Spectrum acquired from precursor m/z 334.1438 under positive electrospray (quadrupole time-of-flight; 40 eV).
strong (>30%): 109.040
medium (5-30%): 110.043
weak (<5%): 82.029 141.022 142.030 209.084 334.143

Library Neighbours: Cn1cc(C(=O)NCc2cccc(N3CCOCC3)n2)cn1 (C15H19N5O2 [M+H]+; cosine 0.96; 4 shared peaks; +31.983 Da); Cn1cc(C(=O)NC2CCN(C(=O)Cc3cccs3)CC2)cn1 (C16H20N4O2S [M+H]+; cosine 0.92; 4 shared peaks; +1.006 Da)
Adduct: [M+H]+
Candidate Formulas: C16H20ClN5O (+2.7 ppm), C16H19F4NO2 (+4.0 ppm), C14H16FN7O2 (+4.7 ppm), C9H25ClN5O4P (+9.8 ppm); 54 CHNOPSFCl formulas within 10 ppm
Formula: C16H20ClN5O
Precursor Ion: C16H21ClN5O+
Fragments: 109.040 C5H5N2O+
Smiles: Cn1cc(C(=O)NCC2CCN(c3ccncc3Cl)CC2)cn1
